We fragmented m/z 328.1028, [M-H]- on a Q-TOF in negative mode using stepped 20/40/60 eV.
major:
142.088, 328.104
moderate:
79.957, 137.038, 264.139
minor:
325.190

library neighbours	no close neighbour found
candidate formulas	C15H20FNO4S (+1.1 ppm), C9H21FN5O3PS (+4.3 ppm), C10H16ClN9O2 (-4.5 ppm), C10H15N7O6 (+5.2 ppm), C8H21ClN7O3P (-9.5 ppm); 53 CHNOPSFCl formulas within 10 ppm
formula	C15H20FNO4S
precursor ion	C15H19FNO4S-
fragments	142.088 C7H12NO2-, 79.957 O3S-
groups	carboxylic acid, sulfonamide, benzene ring, piperidine, aryl fluoride
smiles	Cc1ccc(CS(=O)(=O)N2CCCC(CC(=O)O)C2)cc1F
name	2-{1-[(3-fluoro-4-methylphenyl)methanesulfonyl]piperidin-3-yl}acetic acid
